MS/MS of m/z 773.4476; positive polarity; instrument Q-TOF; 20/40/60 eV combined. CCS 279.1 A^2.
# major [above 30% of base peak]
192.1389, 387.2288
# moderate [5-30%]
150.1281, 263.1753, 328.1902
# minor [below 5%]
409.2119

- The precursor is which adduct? [2M+H]+
- Give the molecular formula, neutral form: C22H30N2O4
- Precursor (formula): C44H61N4O8+
- What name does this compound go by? 3-acetamido-N-[2-(4-methoxyphenoxy)ethyl]adamantane-1-carboxamide
- What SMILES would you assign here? COc1ccc(OCCNC(=O)C23CC4CC(CC(NC(C)=O)(C4)C2)C3)cc1
